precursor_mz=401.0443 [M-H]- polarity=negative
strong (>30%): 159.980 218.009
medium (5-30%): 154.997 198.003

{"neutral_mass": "402.0520", "candidate_formulas": "C16H16F2N2O4S2 (-0.9 ppm), C12H15N6O6PS (+1.1 ppm), C13H8FN10O3P (+3.3 ppm), C22H11F5S (+3.5 ppm), C19H10N6O3S (-4.8 ppm); 128 CHNOPSFCl formulas within 5 ppm", "formula": "C16H16F2N2O4S2", "fragments": "218.009 C8H6F2NO2S-, 198.003 C8H5FNO2S-, 159.980 C6H2F2OS-, 154.997 C7H4FOS-", "class": "Benzene and substituted derivatives / Benzenesulfonamides", "groups": "amide, sulfonamide, thioether, benzene ring, aryl fluoride", "name": "PEPA", "smiles": "NC(=O)COc1c(F)cc(SCCNS(=O)(=O)c2ccccc2)cc1F", "instrument": "Orbitrap ID-X", "collision_energy": "NCE 20"}
